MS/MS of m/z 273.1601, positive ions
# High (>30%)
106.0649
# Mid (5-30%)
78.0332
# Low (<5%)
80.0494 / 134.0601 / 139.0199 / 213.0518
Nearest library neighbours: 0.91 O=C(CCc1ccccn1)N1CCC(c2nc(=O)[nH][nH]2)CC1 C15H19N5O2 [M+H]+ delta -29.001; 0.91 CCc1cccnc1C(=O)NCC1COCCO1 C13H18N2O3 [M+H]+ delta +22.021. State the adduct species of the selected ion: [M+H-NH3]+. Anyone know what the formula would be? C16H23N3O2. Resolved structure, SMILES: CCc1cccnc1C(=O)N1CCCC(CC(N)=O)CC1. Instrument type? Bruker timsTOF Pro 2. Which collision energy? 40 eV. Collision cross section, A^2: 157.6.
